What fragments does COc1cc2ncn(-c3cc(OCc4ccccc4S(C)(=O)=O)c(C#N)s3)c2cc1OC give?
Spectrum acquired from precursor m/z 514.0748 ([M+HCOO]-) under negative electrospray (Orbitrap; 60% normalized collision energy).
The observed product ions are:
short, up to 5%: 177.066 162.043 161.035
medium, 5 to 30%: 285.020 269.997 256.018 105.975
tall, over 30%: 284.013 44.998
